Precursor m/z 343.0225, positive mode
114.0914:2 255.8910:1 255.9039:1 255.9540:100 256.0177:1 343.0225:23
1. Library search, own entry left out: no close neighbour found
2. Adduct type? [M+H]+
3. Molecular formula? C12H15BrN4OS
4. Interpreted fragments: 255.9540 C8H7BrN3S+
5. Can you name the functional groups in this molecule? tertiary amine; morpholine; thiophene; pyrimidine; aryl bromide
6. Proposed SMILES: Brc1cc2ncnc(NCCN3CCOCC3)c2s1
7. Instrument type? Orbitrap ID-X
8. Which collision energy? NCE 20%
